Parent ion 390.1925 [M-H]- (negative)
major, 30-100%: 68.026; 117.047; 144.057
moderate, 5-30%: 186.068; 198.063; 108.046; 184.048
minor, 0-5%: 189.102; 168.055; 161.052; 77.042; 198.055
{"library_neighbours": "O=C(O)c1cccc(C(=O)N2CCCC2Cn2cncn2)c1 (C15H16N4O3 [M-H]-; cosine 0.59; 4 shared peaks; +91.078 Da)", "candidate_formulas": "C14H26F5N5O2 (-2.3 ppm), C22H25N5O2 (-2.7 ppm), C15H33ClF2N3O2P (+7.9 ppm); 64 CHNOPSFCl formulas within 10 ppm", "formula": "C22H25N5O2", "fragments": "189.102 C11H13N2O-; 186.068 C10H8N3O-; 144.057 C8H6N3-; 108.046 C6H6NO-; 68.026 C2H2N3-", "smiles": "O=C(NC1CCN(Cc2ccccc2)CC1CO)c1cccc(-n2cncn2)c1", "instrument": "Bruker timsTOF Pro 2", "collision_energy": "60 eV", "ccs": "206.6"}
